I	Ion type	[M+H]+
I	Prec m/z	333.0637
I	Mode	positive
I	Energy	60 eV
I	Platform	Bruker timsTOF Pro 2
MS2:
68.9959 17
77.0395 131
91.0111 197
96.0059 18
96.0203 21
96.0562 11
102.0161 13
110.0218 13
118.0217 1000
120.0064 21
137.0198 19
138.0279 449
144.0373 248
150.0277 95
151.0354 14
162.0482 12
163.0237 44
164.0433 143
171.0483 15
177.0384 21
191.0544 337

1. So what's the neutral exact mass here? 332.0555
2. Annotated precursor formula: C12H12F3N4O2S+
3. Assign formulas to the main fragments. 191.0544 C6H6F3N4+, 138.0279 C3H3F3N3+, 118.0217 C3H2F2N3+
4. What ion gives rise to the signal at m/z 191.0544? C6H6F3N4+
5. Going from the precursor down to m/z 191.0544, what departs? C6H6O2S
6. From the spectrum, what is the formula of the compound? C12H11F3N4O2S
7. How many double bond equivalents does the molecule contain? 8
8. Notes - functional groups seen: sulfonamide, benzene ring, trifluoromethyl
9. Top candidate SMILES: O=S(=O)(c1ccccc1)N1CCn2c(nnc2C(F)(F)F)C1
